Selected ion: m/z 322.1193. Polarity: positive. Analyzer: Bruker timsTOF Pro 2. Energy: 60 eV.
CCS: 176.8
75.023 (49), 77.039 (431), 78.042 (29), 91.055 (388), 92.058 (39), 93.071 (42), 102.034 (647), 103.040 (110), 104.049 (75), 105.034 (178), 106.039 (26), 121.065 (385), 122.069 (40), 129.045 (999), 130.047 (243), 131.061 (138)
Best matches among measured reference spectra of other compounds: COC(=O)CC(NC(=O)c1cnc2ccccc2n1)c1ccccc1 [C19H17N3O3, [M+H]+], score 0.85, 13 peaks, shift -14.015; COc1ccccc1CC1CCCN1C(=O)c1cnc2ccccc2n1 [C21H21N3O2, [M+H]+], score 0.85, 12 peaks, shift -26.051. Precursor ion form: [M+H]+. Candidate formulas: C18H15N3O3 (+2.1 ppm), C10H19F4N3O2S (-4.3 ppm), C13H24ClN3S2 (+6.2 ppm); 52 CHNOPSFCl formulas within 10 ppm. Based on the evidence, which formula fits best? C18H15N3O3. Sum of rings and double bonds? 13. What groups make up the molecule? ester, amide, methoxy, benzene ring. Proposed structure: c12ccccc1nc(C(=O)NC(C(=O)OC)c1ccccc1)cn2.
